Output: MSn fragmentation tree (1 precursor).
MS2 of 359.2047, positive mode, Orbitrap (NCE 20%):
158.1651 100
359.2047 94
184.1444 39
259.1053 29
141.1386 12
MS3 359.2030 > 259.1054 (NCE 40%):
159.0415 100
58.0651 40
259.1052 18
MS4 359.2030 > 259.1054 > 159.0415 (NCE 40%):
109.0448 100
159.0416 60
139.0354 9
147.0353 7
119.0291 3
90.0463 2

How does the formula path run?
C17H26F3N4O+ -(C5H12N2)-> C12H14F3N2O+ -(C4H8N2O)-> C8H6F3+
Adduct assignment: [M+H]+
MolecularFormula: C17H25F3N4O
Deduced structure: CC(CN1CCN(C)CC1)NC(=O)NCc1cccc(C(F)(F)F)c1
